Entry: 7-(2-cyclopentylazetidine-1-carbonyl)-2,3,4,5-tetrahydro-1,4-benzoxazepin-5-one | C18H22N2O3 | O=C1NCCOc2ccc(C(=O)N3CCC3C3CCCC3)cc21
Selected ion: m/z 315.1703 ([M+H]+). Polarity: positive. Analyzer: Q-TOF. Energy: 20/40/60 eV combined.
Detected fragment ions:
M/Z = 79.0181,119.0131,147.0081,162.0560,190.0511,207.0775,219.0772,315.1706
rel. int. = 3,3,37,4,100,6,4,26
CCS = 178.1
